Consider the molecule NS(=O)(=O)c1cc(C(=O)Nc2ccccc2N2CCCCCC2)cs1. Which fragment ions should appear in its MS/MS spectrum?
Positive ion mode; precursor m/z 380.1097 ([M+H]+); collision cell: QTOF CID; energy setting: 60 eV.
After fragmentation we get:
mz = [98.0069,109.9828,119.0609,130.0661,132.0689,145.0772,147.0924,157.0768,185.1080,187.1241,189.9637]
intensity = [0.124,0.043,0.050,0.060,0.025,0.035,0.029,0.088,0.026,0.023,1.000]
